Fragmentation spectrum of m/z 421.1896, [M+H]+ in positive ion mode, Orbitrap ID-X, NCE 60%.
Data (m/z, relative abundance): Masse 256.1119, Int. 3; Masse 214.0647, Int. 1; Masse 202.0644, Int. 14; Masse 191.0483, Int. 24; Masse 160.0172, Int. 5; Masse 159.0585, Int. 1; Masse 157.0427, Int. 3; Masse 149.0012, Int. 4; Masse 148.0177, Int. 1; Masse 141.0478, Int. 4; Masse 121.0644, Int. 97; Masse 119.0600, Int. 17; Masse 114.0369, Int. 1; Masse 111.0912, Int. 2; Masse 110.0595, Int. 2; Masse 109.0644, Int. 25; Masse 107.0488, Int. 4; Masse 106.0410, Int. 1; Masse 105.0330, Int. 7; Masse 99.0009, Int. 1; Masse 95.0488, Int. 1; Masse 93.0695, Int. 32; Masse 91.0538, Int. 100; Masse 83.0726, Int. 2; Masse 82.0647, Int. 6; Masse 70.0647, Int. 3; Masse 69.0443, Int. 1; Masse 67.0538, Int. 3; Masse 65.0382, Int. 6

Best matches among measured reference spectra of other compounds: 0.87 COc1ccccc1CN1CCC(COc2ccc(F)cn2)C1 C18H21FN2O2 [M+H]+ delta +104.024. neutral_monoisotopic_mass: 420.1831. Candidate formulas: C12H32N6O6S2 (-0.4 ppm), C20H28N4O4S (-1.9 ppm), C21H34Cl2O4 (-2.6 ppm); 76 CHNOPSFCl formulas within 5 ppm. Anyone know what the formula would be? C20H28N4O4S. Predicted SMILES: c1(S(=O)(=O)N2CCC(C(=O)NCc3ccccc3OC)CC2)cn(C(C)C)cn1. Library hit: N-[(2-METHOXYPHENYL)METHYL]-1-{[1-(PROPAN-2-YL)-1H-IMIDAZOL-4-YL]SULFONYL}PIPERIDINE-4-CARBOXAMIDE.
